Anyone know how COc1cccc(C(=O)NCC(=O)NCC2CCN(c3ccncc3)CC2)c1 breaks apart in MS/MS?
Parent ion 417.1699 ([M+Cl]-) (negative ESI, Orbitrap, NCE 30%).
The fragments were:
44.9977 | 0.85
147.0447 | 0.49
192.0660 | 0.59
381.1927 | 1.00
